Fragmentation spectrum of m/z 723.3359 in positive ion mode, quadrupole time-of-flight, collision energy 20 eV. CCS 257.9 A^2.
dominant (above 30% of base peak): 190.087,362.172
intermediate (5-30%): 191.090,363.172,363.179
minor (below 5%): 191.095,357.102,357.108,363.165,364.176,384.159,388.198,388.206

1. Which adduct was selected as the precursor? [2M+H]+
2. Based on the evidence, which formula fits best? C18H23N3O5
3. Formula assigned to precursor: C36H47N6O10+
4. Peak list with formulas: 362.172 C18H24N3O5+, 190.087 C11H12NO2+
5. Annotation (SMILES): CC(OC(=O)c1ccc(N2CCOCC2)cc1)C(=O)NC(=O)NC1CC1
